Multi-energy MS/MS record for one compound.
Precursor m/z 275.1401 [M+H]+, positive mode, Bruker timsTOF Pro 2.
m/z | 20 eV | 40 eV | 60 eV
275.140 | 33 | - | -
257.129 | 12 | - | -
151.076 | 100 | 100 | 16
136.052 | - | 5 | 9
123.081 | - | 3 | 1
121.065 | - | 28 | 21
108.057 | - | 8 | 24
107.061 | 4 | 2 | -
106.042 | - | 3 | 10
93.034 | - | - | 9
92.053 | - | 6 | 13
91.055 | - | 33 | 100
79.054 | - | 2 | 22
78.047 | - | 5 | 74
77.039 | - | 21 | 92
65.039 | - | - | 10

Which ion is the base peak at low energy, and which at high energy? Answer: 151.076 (C9H11O2+) and 91.055 (C7H7+), respectively.
FORMULA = C15H18N2O3
SMILES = COc1cc(CNc2ncccc2CO)cc(OC)c1
